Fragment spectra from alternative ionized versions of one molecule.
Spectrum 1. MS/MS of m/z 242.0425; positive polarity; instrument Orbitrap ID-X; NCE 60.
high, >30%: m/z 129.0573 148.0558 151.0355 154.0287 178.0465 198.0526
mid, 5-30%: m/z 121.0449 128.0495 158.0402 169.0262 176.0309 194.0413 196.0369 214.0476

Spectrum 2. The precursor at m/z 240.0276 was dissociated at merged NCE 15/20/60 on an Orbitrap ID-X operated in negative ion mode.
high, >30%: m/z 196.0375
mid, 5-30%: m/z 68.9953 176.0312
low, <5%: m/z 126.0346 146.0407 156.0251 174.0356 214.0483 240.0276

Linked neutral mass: 241.0352 from 242.0425 as [M+H]+; 241.0349 from 240.0276 as [M-H]-
Question: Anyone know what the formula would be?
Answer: C11H6F3NO2
Question: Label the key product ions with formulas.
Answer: from the [M-H]- precursor, 196.0375 C10H5F3N-, 176.0312 C10H4F2N-, 156.0251 C10H3FN-, 126.0346 C9H4N-, 68.9953 CF3-
Question: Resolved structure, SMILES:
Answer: O=C(O)c1cnc2ccccc2c1C(F)(F)F
Question: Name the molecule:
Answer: 4-(trifluoromethyl)quinoline-3-carboxylic Acid
